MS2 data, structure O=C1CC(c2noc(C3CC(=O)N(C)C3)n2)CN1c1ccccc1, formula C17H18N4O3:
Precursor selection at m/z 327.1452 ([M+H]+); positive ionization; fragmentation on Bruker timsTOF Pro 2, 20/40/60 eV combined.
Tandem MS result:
98.0611 81 C5H8NO+
99.0567 37
104.0506 43 C7H6N+
106.0661 32 C7H8N+
117.0582 45 C8H7N+
127.0135 84
130.0662 38 C9H8N+
132.0817 58 C9H10N+
155.0084 230
157.0766 83
185.0720 34 C11H9N2O+
196.0880 147 C12H10N3+
202.0982 199 C11H12N3O+
214.0983 86 C12H12N3O+
242.0932 267 C13H12N3O2+
284.1037 73 C15H14N3O3+
285.1346 31 C15H17N4O2+
327.1455 999 C17H19N4O3+
